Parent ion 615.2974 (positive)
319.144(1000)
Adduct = [2M+Na]+
Formula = C15H21FN2O3
Instrument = Bruker timsTOF Pro 2
Collision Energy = 20 eV
Ccs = 236.1
